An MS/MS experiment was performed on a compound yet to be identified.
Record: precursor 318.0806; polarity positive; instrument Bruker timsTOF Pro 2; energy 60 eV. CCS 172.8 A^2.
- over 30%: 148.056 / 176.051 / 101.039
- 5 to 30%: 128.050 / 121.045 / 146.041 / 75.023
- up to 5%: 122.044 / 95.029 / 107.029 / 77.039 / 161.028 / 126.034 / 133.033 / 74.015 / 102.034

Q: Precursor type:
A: [M+H]+
Q: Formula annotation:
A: C16H13ClFN3O
Q: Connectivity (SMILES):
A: Cn1cc(C(=O)NCc2ccc(Cl)cn2)c2cc(F)ccc21
